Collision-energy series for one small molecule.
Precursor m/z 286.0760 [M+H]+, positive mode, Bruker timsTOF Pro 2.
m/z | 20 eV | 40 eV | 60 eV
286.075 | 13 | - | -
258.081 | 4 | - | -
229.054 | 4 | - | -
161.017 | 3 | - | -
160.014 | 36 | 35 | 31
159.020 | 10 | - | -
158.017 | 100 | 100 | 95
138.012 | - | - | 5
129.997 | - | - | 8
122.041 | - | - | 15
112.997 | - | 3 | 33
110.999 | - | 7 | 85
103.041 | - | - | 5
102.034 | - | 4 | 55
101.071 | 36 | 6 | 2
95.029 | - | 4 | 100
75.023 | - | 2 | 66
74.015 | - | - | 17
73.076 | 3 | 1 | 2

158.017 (C7H6ClFN+) is most intense at low collision energy but is overtaken by 95.029 (C6H4F+) at high collision energy.
FRAGMENTS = 158.017 C7H6ClFN+, 122.041 C7H5FN+, 110.999 C6H4Cl+, 102.034 C7H4N+, 101.071 C4H9N2O+, 95.029 C6H4F+, 75.023 C6H3+
FORMULA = C12H13ClFN3O2
SMILES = O=C1CN(C(=O)CNc2c(F)cccc2Cl)CCN1
